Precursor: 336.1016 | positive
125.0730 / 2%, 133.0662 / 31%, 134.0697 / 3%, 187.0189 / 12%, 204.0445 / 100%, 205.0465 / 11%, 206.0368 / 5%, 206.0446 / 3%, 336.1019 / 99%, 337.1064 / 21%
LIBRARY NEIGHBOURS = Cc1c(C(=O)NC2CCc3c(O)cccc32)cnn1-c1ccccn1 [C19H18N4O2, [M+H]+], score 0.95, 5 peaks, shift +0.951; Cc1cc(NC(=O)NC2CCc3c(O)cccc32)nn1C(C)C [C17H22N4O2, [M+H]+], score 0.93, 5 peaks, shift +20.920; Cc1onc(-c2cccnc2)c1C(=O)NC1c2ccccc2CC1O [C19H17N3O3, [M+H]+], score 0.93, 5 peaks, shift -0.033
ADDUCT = [M+H]+
CANDIDATE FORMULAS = C9H16F3N3O7 (+0.9 ppm), C15H17N3O4S (+1.0 ppm), C14H20F2NO2PS (+6.8 ppm); 74 CHNOPSFCl formulas within 10 ppm
FORMULA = C15H17N3O4S
PRECURSOR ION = C15H18N3O4S+
FRAGMENTS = 206.0368 C9H8N3OS+, 133.0662 C9H9O+
SMILES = O=S(=O)(NC1CCc2c(O)cccc21)c1cnn2c1OCCC2
INSTRUMENT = Bruker timsTOF Pro 2
COLLISION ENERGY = 20 eV
CCS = 170.8
